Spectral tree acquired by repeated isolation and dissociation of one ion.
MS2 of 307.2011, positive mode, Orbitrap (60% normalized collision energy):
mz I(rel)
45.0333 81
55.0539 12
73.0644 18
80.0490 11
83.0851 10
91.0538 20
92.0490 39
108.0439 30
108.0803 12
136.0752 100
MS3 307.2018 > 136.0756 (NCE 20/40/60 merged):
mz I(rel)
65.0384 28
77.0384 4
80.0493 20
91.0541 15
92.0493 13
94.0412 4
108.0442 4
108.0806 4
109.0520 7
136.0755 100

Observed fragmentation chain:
C17H27N2O3+ -(C9H17NO2)-> C8H10NO+
ADDUCT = [M+H]+
FORMULA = C17H26N2O3
SMILES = c1ccc(OCCOCC)c(NC(=O)NC2CCCCC2)c1
